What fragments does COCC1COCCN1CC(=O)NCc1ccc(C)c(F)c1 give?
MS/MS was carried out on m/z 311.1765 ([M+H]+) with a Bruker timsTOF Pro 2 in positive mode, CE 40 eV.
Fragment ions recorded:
{71.049, 8} C4H7O+
{86.060, 7} C4H8NO+
{98.060, 4} C5H8NO+
{99.068, 8} C5H9NO+
{112.076, 24} C6H10NO+
{114.092, 8} C6H12NO+
{123.061, 43} C8H8F+
{144.102, 100} C7H14NO2+
Collision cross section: 175.9
